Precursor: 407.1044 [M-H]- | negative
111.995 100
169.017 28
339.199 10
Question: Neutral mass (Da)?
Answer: 408.1120
Question: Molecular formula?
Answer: C19H22Cl2N4O2
Question: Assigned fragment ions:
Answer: 169.017 C7H6ClN2O-, 111.995 C5H3ClN-
Question: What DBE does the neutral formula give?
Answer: 10
Question: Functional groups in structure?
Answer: amide; pyridine; aryl chloride
Question: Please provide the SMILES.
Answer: CC(C)CC(CN(C)C(=O)c1ccncc1Cl)NC(=O)c1ccncc1Cl
Question: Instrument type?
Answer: Orbitrap ID-X
Question: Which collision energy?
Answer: NCE 30
